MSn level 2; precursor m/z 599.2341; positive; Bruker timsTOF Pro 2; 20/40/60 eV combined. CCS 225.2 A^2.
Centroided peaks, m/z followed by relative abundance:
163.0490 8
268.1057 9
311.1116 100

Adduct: [2M+Na]+
Formula: C14H16N4O3
Smiles: c1(NC2CCN(C)C2=O)nc(-c2cccc(OC)c2)no1
